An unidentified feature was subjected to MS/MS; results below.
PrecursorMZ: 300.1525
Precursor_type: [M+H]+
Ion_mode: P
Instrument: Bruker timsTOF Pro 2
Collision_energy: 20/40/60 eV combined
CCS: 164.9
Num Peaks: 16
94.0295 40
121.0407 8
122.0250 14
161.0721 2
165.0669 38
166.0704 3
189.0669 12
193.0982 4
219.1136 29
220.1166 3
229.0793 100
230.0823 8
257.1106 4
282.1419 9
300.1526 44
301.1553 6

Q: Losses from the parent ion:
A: H2O (water) to 282.1419
Q: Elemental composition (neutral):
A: C14H19F2N3O2
Q: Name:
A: 6-[4-(2,2-difluoroethyl)-3-ethylpiperazine-1-carbonyl]-1,2-dihydropyridin-2-one
Q: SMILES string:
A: CCC1CN(C(=O)c2cccc(=O)[nH]2)CCN1CC(F)F
